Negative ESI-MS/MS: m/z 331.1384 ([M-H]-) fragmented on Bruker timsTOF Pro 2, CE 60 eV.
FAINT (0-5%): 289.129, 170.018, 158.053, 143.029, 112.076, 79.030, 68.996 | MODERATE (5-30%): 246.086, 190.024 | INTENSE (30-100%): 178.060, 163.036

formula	C14H19F3N4O2
smiles	CC(=O)N1CCC(C)(C(=O)Nc2c(C)c(C(F)(F)F)nn2C)C1
